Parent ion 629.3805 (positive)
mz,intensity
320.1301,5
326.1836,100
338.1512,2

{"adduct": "[2M+Na]+", "neutral_mass": "303.1947", "formula": "C17H25N3O2", "instrument": "Bruker timsTOF Pro 2", "collision_energy": "20 eV", "ccs": "251.0"}
